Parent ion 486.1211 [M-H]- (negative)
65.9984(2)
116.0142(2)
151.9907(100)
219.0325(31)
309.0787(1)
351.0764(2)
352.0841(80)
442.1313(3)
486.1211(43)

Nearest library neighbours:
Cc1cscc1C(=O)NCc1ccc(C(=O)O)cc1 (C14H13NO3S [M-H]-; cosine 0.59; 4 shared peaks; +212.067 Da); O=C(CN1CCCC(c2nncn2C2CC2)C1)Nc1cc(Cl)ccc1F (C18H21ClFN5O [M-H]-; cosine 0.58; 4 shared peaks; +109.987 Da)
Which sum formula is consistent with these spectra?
C27H22ClN3O4
What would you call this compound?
Nidufexor
Structure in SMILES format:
O1Cc2c(C(=O)N(Cc3ccccc3)Cc3ccc(C(=O)O)cc3)nn(C)c2-c2cc(Cl)ccc21
Instrument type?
Orbitrap ID-X, MSn scans merged into one pseudo-MS2
Which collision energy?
NCE 20/30/40/60 merged
